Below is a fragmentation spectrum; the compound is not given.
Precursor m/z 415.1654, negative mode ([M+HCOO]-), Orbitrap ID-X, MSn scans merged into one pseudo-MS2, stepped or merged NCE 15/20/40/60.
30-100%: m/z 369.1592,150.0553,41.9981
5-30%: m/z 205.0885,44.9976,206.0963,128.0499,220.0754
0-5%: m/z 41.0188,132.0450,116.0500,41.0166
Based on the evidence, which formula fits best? C24H22N2O2. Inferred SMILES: COc1ccc(C(=O)NCC(c2ccccc2)c2c[nH]c3ccccc23)cc1.
